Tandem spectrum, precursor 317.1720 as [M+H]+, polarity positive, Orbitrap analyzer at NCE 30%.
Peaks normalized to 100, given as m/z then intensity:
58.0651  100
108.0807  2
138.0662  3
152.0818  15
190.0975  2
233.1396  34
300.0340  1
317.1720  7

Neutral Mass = 316.1648
Formula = C15H20N6O2
Fragments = 233.1396 C12H17N4O+, 152.0818 C7H10N3O+, 58.0651 C3H8N+
Smiles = COc1ccnc(N2CC3CN(Cc4nc(C)no4)CC3C2)n1
